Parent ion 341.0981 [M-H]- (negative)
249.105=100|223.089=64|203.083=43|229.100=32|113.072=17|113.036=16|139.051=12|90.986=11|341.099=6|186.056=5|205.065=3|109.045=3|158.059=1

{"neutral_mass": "342.1050", "formula": "C15H19FN2O4S", "fragments": "249.105 C13H14FN2O2-; 223.089 C11H12FN2O2-; 203.083 C11H11N2O2-", "groups": "amide; sulfone; benzene ring; aryl fluoride", "smiles": "CC(NC(=O)Cc1ccccc1F)C(=O)N1CCS(=O)(=O)CC1", "instrument": "Bruker timsTOF Pro 2", "collision_energy": "20 eV", "ccs": "173.1"}
